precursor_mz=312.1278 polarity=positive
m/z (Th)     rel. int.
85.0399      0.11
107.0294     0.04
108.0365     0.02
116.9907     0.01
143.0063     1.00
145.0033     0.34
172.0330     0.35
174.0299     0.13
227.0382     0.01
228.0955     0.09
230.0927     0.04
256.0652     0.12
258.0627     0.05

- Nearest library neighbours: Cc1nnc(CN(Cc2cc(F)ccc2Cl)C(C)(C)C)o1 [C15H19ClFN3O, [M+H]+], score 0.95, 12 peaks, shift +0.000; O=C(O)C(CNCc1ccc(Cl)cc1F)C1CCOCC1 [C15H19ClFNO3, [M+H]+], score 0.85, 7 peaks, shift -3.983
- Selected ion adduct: [M+H]+
- Neutral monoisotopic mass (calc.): 311.1201
- Formula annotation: C15H19ClFN3O
- What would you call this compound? tert-butyl[(4-chloro-2-fluorophenyl)methyl][(5-methyl-1,3,4-oxadiazol-2-yl)methyl]amine
- Proposed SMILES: Cc1nnc(CN(Cc2ccc(Cl)cc2F)C(C)(C)C)o1
- Instrument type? Bruker timsTOF Pro 2
- Which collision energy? stepped 20/40/60 eV
- Collision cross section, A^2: 165.3
